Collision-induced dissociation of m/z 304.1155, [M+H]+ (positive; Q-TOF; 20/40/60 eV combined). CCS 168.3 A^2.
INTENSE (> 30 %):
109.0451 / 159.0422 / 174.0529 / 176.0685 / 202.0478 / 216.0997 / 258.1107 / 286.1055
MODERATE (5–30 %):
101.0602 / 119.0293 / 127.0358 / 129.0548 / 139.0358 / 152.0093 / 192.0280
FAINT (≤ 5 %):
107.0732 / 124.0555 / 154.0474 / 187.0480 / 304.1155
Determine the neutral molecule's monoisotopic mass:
303.1082
Formula, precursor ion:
C14H17F3NO3+
Q: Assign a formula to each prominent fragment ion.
286.1055 C14H15F3NO2+; 258.1107 C13H15F3NO+; 216.0997 C11H13F3N+; 202.0478 C9H7F3NO+; 176.0685 C8H9F3N+; 174.0529 C8H7F3N+; 159.0422 C8H6F3+; 127.0358 C7H5F2+
Which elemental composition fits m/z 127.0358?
C7H5F2+
List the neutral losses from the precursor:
H2O (water) to 286.1055, CH2O2 (formic acid (or H2O + CO)) to 258.1107
Elemental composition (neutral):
C14H16F3NO3
Rings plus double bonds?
6
Groups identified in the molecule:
carboxylic acid; amide; benzene ring; trifluoromethyl
Structure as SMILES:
Cc1ccc(C(F)(F)F)cc1NC(=O)CC(C)(C)C(=O)O
